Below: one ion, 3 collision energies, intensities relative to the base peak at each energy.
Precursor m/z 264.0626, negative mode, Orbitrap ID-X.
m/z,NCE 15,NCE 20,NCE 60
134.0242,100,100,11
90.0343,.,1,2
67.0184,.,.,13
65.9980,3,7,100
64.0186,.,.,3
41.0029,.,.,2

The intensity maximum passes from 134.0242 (C7H4NO2-) at low energy to 65.9980 (C3NO-) at high energy.
adduct	[M-H]-
formula	C11H11N3O5
smiles	NC(=O)C(O)CNC(=O)c1cc(-c2ccco2)on1
